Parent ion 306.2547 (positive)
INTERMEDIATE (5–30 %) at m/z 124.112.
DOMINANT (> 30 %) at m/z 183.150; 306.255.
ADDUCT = [M+H]+
CANDIDATE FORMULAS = C15H32FN3O2 (-1.4 ppm), C18H31N3O (+2.3 ppm), C16H36NO2P (-3.1 ppm), C17H36ClNO (-3.7 ppm), C15H35N3OS (-8.7 ppm); 6 CHNOPSFCl formulas within 10 ppm
FORMULA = C18H31N3O
SMILES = C1CN(CCC)CCC1CNC(=O)N1CC2CC=CCC2C1
INSTRUMENT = Bruker timsTOF Pro 2
COLLISION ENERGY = 20 eV
CCS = 177.7
